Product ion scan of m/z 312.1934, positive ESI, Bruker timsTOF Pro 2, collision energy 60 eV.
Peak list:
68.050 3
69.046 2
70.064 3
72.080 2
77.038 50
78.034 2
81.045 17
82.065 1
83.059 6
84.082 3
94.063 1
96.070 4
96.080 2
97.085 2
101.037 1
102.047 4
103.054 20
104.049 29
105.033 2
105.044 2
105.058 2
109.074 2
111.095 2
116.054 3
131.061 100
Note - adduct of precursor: [M+H]+. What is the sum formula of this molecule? C16H21N7. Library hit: (3R,4S)-1-[(1H-indazol-6-yl)methyl]-N,N-dimethyl-4-(1H-1,2,3-triazol-1-yl)pyrrolidin-3-amine. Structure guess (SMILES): CN(C)C1CN(Cc2ccc3cn[nH]c3c2)CC1n1ccnn1.
